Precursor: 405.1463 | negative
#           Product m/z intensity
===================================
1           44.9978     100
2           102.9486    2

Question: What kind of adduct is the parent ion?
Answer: [M+HCOO]-
Question: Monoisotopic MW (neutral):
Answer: 360.1485
Question: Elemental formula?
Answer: C19H21FN2O4
Question: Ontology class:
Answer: Quinoline carboxylic acids
Question: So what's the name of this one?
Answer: nadifloxacin
Question: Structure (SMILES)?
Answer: CC1CCc2c(N3CCC(O)CC3)c(F)cc3c(=O)c(C(=O)O)cn1c23
Question: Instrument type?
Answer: Orbitrap ID-X
Question: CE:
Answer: 60% (normalized)
